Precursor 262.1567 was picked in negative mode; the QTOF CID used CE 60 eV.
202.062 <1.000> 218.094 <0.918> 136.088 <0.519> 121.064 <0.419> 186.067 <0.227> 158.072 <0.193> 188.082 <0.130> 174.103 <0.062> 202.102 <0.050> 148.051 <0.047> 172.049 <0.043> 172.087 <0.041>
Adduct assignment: [M-H]-
Candidate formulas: C11H22FN3O3 (-2.1 ppm), C14H21N3O2 (+2.3 ppm), C7H18FN9O (+8.1 ppm); 7 CHNOPSFCl formulas within 10 ppm
Formula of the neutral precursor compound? C14H21N3O2
Identify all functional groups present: amide, methoxy, pyrimidine
Propose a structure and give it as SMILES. COCC1(C(=O)Nc2cnc(C(C)C)nc2)CCC1
